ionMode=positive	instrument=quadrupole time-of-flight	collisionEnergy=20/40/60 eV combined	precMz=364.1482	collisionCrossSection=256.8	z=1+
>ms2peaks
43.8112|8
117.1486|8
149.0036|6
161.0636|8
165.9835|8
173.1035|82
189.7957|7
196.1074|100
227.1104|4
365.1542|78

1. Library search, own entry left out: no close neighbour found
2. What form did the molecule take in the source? [M+Na]+
3. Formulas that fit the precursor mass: C12H24FN3O7 (-2.5 ppm), C16H19N7O2 (-3.1 ppm), C10H25Cl2N9 (-5.9 ppm); 43 CHNOPSFCl formulas within 10 ppm
4. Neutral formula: C16H19N7O2
5. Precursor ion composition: C16H19N7NaO2+
6. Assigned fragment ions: 196.1074 C9H14N3O2+
7. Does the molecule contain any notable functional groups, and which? tertiary amine; benzene ring; morpholine
8. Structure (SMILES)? C1C(C)OC(c2nc(C)no2)CN1Cc1nnnn1-c1ccccc1
